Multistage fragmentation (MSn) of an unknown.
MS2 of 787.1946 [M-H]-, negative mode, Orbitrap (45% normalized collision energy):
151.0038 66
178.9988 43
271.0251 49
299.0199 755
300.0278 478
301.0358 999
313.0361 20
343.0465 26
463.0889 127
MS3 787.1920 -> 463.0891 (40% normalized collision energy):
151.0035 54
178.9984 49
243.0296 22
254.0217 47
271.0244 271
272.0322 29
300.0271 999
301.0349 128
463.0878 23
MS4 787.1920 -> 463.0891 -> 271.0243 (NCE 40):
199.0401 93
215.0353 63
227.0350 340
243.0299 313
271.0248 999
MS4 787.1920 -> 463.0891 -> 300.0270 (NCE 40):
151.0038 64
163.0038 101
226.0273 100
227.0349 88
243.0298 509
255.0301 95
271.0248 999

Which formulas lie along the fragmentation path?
C33H39O22- -(C12H20O10)-> C21H19O12- -(C7H12O6)-> C14H7O6-
C33H39O22- -(C12H20O10)-> C21H19O12- -(C6H11O5)-> C15H8O7-
{"formula": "C33H40O22", "smiles": "O=c1c(OC2OC(CO)C(O)C(O)C2O)c(-c2ccc(O)c(O)c2)oc2cc(OC3OC(COC4OC(CO)C(O)C(O)C4O)C(O)C(O)C3O)cc(O)c12", "name": "Quercetin 3-O-beta-D-glucose-7-O-beta-D-gentiobioside"}
